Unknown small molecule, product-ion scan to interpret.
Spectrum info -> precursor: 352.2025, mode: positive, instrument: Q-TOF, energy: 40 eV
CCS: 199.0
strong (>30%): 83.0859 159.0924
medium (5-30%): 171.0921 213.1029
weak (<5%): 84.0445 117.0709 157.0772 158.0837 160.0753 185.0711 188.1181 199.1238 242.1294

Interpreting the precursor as [M+H]+ gives M = 352.2025 - 1.0073, i.e. 351.1952 Da.
Mass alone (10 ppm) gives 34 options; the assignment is C21H25N3O2, error +1.6 ppm, RDBE 11.
Identify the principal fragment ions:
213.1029 C13H13N2O+, loss of C8H13NO
171.0921 C11H11N2+, loss of C10H15NO2
159.0924 C10H11N2+, loss of C11H15NO2
83.0859 C6H11+, loss of C15H15N3O2
The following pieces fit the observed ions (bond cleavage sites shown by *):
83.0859 *C1CCCCC1
Pretty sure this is O=C(C1CCCCC1)N1CC(c2nc(-c3ccc4c(c3)CCC4)no2)C1 - formula checks out as C21H25N3O2.
